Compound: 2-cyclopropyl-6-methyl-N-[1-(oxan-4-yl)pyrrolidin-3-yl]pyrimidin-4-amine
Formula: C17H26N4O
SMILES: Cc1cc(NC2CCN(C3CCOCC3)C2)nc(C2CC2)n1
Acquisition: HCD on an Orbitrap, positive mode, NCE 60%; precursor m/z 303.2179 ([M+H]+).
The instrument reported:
+++, > 30 %	70.0648 [C4H8N+]	110.0961 [C7H12N+]	135.0914 [C8H11N2+]	150.1024 [C8H12N3+]
++, 5–30 %	43.0177 [C2H3O+]	55.0540 [C4H7+]	57.0696 [C4H9+]	67.0539 [C5H7+]	84.0804 [C5H10N+]	174.1027 [C10H12N3+]	176.1182 [C10H14N3+]	190.1340 [C11H16N3+]
